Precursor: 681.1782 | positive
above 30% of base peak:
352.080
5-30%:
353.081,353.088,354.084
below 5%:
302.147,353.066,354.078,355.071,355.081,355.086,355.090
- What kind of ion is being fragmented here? [2M+Na]+
- Which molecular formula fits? C17H16ClN3O2
- Molecular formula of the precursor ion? C34H32Cl2N6NaO4+
- Which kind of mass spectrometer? Bruker timsTOF Pro 2
- Energy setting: 20 eV
- CCS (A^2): 236.5
